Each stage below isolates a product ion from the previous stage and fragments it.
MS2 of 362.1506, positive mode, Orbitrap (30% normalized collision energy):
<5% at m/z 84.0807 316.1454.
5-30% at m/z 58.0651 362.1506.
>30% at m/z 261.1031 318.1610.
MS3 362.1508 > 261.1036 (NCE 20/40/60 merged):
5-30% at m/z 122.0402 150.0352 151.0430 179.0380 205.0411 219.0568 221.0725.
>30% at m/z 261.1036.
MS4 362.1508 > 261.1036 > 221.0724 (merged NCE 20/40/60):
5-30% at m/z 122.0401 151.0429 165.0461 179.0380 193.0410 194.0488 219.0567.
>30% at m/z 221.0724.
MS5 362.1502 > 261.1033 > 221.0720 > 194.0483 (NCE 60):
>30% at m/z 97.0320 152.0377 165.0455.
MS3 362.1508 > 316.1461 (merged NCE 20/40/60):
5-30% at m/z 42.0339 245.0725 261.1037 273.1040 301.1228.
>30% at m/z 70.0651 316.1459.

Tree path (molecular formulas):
C18H21FN3O4+ -(C4H7NO2)-> C14H14FN2O2+ -(C3H4)-> C11H10FN2O2+ -(C2H3)-> C9H7FN2O2+
C18H21FN3O4+ -(CH2O2)-> C17H19FN3O2+
Adduct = [M+H]+
Formula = C18H20FN3O4
Class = Organoheterocyclic compounds > Quinolines and derivatives > Quinoline carboxylic acids
Smiles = CC1COc2c(N3CCN(C)CC3)c(F)cc3c(=O)c(C(=O)O)cn1c23
Name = Levofloxacin
